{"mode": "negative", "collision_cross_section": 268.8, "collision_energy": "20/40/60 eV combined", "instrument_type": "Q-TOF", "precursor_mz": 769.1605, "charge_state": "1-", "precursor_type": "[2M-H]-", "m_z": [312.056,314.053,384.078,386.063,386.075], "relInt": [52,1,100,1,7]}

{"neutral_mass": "385.0848", "formula": "C18H21Cl2NO4", "rdbe": "8", "smiles": "Clc1ccc(C2CC2C(=O)N(CCC(=O)O)C2CCOCC2)c(Cl)c1"}
